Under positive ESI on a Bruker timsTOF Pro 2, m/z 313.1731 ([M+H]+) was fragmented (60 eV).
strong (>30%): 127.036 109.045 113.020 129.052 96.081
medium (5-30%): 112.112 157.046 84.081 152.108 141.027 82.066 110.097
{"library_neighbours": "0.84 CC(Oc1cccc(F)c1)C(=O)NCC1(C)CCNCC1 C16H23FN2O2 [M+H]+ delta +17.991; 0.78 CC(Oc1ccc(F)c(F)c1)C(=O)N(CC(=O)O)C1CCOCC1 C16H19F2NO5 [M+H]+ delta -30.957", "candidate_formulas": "C19H24N2S (-0.6 ppm), C9H22F2N8S (+0.7 ppm), C16H22F2N2O2 (+2.8 ppm), C10H24N4O7 (+4.2 ppm), C13H26F2N2O2S (-8.0 ppm); 26 CHNOPSFCl formulas within 10 ppm", "formula": "C16H22F2N2O2", "precursor_ion": "C16H23F2N2O2+", "diagnostic_ions": "109.045 = fluorobenzyl; 84.081 = tetrahydropyridinium (piperidine type)", "smiles": "CC(Oc1ccc(F)c(F)c1)C(=O)N1CCCC(C(C)N)C1"}
